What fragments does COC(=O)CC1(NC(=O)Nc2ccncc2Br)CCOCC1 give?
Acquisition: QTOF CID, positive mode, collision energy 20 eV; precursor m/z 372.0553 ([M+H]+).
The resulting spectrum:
372.0554;21 = C14H19BrN3O4+
198.9508;4 = C6H4BrN2O+
174.1128;7 = C8H16NO3+
172.9713;100 = C5H6BrN2+
CCS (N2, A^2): 181.3
